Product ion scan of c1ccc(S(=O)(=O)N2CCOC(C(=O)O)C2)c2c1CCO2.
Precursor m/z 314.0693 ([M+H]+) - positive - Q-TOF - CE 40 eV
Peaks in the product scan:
mz,intensity,formula
84.045,6,C4H6NO+
86.060,14,C4H8NO+
91.055,100,C7H7+
118.042,8,C8H6O+
119.050,86,C8H7O+
135.045,25,
167.017,22,C8H7O2S+
183.012,27,C8H7O3S+
